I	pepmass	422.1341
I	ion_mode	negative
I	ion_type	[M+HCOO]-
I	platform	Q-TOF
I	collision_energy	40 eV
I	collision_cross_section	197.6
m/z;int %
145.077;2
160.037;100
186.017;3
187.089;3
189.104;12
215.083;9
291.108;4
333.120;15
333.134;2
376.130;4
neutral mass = 377.1351
precursor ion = C20H19F3N3O4-
formula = C19H18F3N3O2
smiles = C(F)(F)(F)c1ccc(NC(=O)N2CCc3c(cccc3NC(C)=O)C2)cc1
